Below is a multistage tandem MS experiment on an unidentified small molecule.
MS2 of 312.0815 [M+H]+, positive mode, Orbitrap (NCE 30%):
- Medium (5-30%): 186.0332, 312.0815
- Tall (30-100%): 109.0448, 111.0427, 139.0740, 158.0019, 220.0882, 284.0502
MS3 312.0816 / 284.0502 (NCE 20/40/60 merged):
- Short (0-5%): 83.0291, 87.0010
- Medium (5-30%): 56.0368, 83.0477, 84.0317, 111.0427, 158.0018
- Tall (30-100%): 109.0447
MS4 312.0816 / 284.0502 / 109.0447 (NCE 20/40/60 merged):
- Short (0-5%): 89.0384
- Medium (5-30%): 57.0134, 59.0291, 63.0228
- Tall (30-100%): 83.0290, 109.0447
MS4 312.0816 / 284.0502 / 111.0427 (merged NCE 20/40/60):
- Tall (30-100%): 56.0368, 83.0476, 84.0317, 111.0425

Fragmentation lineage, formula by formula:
C13H15FN3O3S+, minus C2H4 gives C11H11FN3O3S+, minus C4H5N3O3S gives C7H6F+
C13H15FN3O3S+, minus C2H4 gives C11H11FN3O3S+, minus C7H6FO2S gives C4H5N3O+
1. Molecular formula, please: C13H14FN3O3S
2. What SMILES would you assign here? CCOc1ncc(NS(=O)(=O)Cc2ccccc2F)cn1
